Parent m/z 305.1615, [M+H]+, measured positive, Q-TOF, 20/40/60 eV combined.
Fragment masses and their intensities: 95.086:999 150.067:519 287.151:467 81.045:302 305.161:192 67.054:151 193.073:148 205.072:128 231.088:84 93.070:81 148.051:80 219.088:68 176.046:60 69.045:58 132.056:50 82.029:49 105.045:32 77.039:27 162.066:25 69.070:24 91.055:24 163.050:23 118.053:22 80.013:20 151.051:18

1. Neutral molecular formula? C15H20N4O3
2. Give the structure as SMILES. n1cccn1Cc1cc(C(=O)NCC2CCC(C)(C)O2)no1
3. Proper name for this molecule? N-[(5,5-dimethyloxolan-2-yl)methyl]-5-[(1H-pyrazol-1-yl)methyl]-1,2-oxazole-3-carboxamide
